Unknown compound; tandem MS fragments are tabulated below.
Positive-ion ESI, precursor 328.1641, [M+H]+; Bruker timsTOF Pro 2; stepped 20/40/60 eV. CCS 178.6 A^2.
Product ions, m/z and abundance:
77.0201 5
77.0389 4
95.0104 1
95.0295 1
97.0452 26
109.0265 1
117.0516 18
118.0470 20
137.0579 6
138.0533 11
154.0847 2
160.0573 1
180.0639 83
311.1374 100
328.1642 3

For [M+H]+ the neutral molecule weighs 328.1641 - 1.0073 = 327.1568.
Mass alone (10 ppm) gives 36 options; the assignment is C16H20F3N3O, error +3.0 ppm, RDBE 7.
Given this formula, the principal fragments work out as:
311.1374 C16H18F3N2O+, loss of ammonia (H3N)
180.0639 C7H9F3NO+, loss of C9H12N2
138.0533 C5H7F3N+, loss of C11H14N2O
137.0579 C6H8F3+, loss of C10H13N3O
118.0470 C5H6F2N+, loss of C11H15FN2O
117.0516 C6H7F2+, loss of C10H14FN3O
97.0452 C6H6F+, loss of C10H15F2N3O
Parts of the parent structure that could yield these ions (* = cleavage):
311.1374 *C1c2ccccc2CC1NC(=O)N1CCC(C(F)(F)F)CC1
180.0639 *C(=O)N1CCC(C(F)(F)F)CC1
137.0579 *CCC(CC*)C(F)(F)F
This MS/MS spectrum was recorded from NC1c2ccccc2CC1NC(=O)N1CCC(C(F)(F)F)CC1, which has the formula C16H20F3N3O.
